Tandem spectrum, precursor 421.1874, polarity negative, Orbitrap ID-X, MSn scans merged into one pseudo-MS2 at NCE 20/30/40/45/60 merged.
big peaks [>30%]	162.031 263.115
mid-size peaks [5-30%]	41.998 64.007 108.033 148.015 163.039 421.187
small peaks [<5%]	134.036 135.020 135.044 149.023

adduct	[M-H]-
neutral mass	422.1954
formula	C23H26N4O4
diagnostic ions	41.998 = cyanate
smiles	C1CN(CCN2CC3=C(C2=O)C(c2c(OC)ccc4ccccc24)NC(=O)N3)CCO1
